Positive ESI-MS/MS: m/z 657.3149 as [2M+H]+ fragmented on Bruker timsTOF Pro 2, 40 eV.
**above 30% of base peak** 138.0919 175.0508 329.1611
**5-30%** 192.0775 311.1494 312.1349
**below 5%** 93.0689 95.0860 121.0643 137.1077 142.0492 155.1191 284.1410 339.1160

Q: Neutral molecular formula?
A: C17H20N4O3
Q: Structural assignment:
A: COc1cccc2c(C(=O)NC3CCC(=O)NC3C3CC3)n[nH]c12
